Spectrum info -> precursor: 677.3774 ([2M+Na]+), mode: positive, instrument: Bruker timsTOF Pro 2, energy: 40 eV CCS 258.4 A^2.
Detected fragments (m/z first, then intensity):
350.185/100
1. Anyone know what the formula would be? C19H25N3O2
2. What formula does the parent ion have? C38H50N6NaO4+
